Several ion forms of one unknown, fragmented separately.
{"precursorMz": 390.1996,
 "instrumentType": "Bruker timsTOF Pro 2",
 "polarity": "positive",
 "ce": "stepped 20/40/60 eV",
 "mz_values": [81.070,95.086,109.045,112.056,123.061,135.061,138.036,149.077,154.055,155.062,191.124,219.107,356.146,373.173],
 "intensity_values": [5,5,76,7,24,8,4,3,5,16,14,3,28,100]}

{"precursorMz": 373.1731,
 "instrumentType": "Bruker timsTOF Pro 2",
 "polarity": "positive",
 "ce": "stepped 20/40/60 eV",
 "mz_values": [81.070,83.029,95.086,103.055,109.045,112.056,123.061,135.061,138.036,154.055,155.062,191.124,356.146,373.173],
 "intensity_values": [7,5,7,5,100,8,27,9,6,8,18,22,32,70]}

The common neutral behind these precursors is 372.1658 from 390.1996 as [M+NH4]+; 372.1658 from 373.1731 as [M+H]+.
1. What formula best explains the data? C21H22F2N2O2
2. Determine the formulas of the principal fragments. from the [M+H]+ precursor, 356.146 C21H20F2NO2+; 112.056 C6H7FN+; 109.045 C7H6F+; 95.086 C7H11+; 81.070 C6H9+
3. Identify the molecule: 2-fluoro-5-{1-[(3-fluorophenyl)methyl]cyclohexaneamido}benzamide
4. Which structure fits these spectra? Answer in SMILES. NC(=O)c1cc(NC(=O)C2(Cc3cccc(F)c3)CCCCC2)ccc1F
